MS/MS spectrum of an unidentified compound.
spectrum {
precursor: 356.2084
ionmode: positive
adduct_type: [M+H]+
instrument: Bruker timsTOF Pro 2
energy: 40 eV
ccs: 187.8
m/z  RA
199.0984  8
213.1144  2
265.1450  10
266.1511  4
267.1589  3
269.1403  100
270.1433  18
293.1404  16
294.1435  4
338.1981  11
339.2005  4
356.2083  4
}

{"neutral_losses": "H2O (water) to 338.1981", "formula": "C19H25N5O2", "groups": "amide, alcohol, aniline nitrogen, pyridine, piperidine, pyrimidine", "smiles": "C1CCN(c2cc(C)nc(-c3ccccn3)n2)CC1(O)CC(=O)N(C)C"}
